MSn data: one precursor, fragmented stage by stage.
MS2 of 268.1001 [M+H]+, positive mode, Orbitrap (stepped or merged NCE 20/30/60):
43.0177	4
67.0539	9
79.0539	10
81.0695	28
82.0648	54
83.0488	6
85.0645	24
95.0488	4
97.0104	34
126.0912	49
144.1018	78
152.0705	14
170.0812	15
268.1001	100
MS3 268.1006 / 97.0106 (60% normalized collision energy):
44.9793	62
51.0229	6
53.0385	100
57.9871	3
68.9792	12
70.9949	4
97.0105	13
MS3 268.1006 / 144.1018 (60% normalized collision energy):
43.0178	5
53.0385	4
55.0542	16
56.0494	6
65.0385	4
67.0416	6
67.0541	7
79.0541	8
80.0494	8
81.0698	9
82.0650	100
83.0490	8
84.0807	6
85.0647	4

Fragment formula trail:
C13H18NO3S+, minus C8H13NO3 gives C5H5S+
C13H18NO3S+, minus C6H4OS gives C7H14NO2+
Formula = C13H17NO3S
Smiles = O=C(O)CC1CCN(C(=O)Cc2cccs2)CC1
